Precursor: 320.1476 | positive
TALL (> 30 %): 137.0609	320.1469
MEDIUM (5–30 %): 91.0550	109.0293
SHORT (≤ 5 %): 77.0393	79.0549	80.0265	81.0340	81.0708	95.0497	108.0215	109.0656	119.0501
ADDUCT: [M+H]+
FORMULA: C15H20F3NO3
FRAGMENTS: 81.0708 C6H9+
NAME: 4-methoxy-1-(2-propylfuran-3-carbonyl)-4-(trifluoromethyl)piperidine
SMILES: O=C(c1ccoc1CCC)N1CCC(OC)(C(F)(F)F)CC1
INSTRUMENT: Bruker timsTOF Pro 2
COLLISION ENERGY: 20/40/60 eV combined
CCS: 167.4
